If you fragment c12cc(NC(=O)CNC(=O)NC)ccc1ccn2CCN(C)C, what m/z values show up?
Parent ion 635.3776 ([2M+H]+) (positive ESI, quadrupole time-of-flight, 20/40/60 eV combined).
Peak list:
72.082=0.08 (C4H10N+),115.051=0.04 (C4H7N2O2+),
159.094=0.02,204.150=0.23 (C12H18N3+),
261.172=0.37 (C14H21N4O+),287.149=0.10 (C15H19N4O2+),
318.193=1.00 (C16H24N5O2+)
CCS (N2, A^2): 236.8
